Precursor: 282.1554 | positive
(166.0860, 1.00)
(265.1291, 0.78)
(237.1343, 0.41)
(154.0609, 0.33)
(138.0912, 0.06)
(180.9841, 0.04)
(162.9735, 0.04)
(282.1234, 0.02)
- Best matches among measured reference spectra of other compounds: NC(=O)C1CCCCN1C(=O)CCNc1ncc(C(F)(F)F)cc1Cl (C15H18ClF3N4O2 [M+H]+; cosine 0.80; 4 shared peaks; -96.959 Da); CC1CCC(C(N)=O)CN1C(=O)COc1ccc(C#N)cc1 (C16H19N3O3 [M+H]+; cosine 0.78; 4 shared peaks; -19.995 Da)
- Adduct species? [M+H]+
- Which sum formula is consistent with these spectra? C12H19N5O3
- Assign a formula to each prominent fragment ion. 265.1291 C12H17N4O3+, 237.1343 C11H17N4O2+, 166.0860 C9H12NO2+
- What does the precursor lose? H3N (ammonia) to 265.1291, CH3NO (formamide (or NH3 + CO)) to 237.1343
- Compound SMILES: Cn1cnn(CCC(=O)N2CCCCC2C(N)=O)c1=O
- Instrument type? Orbitrap ID-X
- Collision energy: 15% (normalized)
